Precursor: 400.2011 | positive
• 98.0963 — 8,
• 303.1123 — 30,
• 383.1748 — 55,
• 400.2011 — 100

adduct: [M+H]+
neutral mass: 399.1938
formula: C20H26ClN7
precursor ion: C20H27ClN7+
fragments: 383.1748 C20H24ClN6+; 303.1123 C14H16ClN6+; 98.0963 C6H12N+
neutral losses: H3N (ammonia) to 383.1748
rdbe: 11
smiles: CC(C)n1cnc2c(Nc3cccc(Cl)c3)nc(NC3CCCCC3N)nc21
instrument: Orbitrap ID-X
collision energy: NCE 20%
